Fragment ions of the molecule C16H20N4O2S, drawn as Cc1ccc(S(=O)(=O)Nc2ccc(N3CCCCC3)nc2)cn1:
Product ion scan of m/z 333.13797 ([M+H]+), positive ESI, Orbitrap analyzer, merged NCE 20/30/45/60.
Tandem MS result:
{"data": [[107.06040, 12], [108.05567, 7], [121.06355, 9], [134.07135, 50], [150.11524, 40], [176.11837, 33], [177.12621, 100], [333.13813, 67]]}
